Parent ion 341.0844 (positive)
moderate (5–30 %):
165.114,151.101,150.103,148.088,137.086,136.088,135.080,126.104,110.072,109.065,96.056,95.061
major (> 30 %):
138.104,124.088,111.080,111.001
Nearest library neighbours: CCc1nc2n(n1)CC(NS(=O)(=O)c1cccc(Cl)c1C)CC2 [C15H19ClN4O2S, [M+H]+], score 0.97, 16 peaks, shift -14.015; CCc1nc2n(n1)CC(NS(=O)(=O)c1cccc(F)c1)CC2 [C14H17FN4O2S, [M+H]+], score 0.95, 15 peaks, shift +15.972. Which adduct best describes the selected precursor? [M+H]+. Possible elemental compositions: C9H20ClF3N4S2 (+0.4 ppm), C14H17ClN4O2S (+3.1 ppm), C11H18ClF5N2S (-8.3 ppm); 103 CHNOPSFCl formulas within 10 ppm. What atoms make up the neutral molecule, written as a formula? C14H17ClN4O2S. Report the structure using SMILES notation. CCc1nc2n(n1)CC(NS(=O)(=O)c1ccc(Cl)cc1)CC2. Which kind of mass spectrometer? Bruker timsTOF Pro 2. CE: 60 eV.
